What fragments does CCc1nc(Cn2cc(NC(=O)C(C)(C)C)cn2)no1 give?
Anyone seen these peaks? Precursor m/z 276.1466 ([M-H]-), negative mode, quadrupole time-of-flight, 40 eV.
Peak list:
over 30%: 97.0411 [C4H5N2O-]. 5 to 30%: 82.0405 [C3H4N3-]; 107.0374; 108.0192 [C4H2N3O-]; 119.0360 [C5H3N4-]; 135.0296; 163.0508; 163.0620 [C7H7N4O-]; 166.0982 [C8H12N3O-]; 190.0352 [C7H4N5O2-]; 193.1086. up to 5%: 123.0316; 135.0346; 136.0393; 147.0686; 192.0924.
Collision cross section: 175.3
